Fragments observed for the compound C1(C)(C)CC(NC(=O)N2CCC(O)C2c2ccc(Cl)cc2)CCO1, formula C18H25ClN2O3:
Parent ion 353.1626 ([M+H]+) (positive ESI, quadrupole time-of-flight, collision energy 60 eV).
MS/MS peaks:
- LARGE, over 30%: 125.0160
- MEDIUM, 5 to 30%: 103.0545	139.0318	180.0587
- SMALL, up to 5%: 86.0604	89.0388	95.0861	115.0547	127.0553	128.0623	138.9956	145.0897	146.0612	147.0689	153.0474	163.0324
